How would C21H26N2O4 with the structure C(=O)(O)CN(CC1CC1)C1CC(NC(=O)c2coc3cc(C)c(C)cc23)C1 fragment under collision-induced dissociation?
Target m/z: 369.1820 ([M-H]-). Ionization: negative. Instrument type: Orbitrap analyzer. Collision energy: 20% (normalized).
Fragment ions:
MAJOR	369.1818
MODERATE	128.0711
MINOR	145.0654,154.0869,180.1024,188.0712
